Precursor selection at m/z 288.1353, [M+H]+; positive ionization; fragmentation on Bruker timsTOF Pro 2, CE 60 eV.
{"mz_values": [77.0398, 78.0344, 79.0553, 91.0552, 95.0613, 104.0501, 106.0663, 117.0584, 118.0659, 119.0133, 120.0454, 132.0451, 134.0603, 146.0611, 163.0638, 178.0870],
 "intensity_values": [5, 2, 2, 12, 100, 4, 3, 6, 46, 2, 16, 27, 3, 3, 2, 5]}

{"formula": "C15H17N3O3", "groups": "ester; amide; methoxy; benzene ring; pyrazole", "smiles": "COC(=O)c1ccc(N(C)C(=O)Cn2cc(C)cn2)cc1"}
